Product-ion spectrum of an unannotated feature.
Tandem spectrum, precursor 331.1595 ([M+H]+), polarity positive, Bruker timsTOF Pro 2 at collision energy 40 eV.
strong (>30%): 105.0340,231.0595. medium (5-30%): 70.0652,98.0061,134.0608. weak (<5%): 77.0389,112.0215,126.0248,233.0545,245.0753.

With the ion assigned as [M+H]+, the free molecule has mass 331.1595 - 1.0073 = 330.1522.
Accurate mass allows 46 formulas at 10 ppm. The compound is C17H22N4OS (+2.4 ppm, 9 rings plus double bonds).
Can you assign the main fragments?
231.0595 C12H11N2OS+, loss of C5H12N2
134.0608 C8H8NO+, loss of C9H15N3S
105.0340 C7H5O+, loss of C10H18N4S; benzoyl
98.0061 C4H4NS+, loss of C13H19N3O
77.0389 C6H5+, loss of C11H18N4OS; phenyl
70.0652 C4H8N+, loss of C13H15N3OS
Fragment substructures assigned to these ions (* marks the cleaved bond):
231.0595 *Cc1csc(CNC(=O)c2ccccc2)n1
134.0608 *CNC(=O)c1ccccc1
105.0340 *C(=O)c1ccccc1
77.0389 *c1ccccc1
Correct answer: CN(Cc1csc(CNC(=O)c2ccccc2)n1)C1CC(N)C1 with formula C17H22N4OS
